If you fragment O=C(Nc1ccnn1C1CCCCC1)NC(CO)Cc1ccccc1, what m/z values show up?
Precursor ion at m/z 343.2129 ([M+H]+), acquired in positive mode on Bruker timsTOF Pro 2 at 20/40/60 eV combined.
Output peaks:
STRONG [> 30 %]: 84.0560	91.0546	110.0354	117.0705	152.1077	192.1140	261.1352	343.2132
MEDIUM [5–30 %]: 105.0704	115.0545	127.0620	134.0969	166.1344	243.1252
WEAK [≤ 5 %]: 82.0403	83.0856
Collision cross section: 183.8
